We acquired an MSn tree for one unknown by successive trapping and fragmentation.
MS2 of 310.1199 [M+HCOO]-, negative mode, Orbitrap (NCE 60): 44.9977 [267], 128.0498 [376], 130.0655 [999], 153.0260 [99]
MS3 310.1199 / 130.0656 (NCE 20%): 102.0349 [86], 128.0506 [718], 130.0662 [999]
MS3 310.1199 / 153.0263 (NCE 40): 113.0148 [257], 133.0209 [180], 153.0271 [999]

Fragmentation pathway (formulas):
C17H16N3O3-, minus C8H8N2O3 gives C9H8N-
What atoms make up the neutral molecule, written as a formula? C16H15N3O
Structure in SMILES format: N#Cc1cccc(C(C)C(=O)Nc2cnccc2C)c1
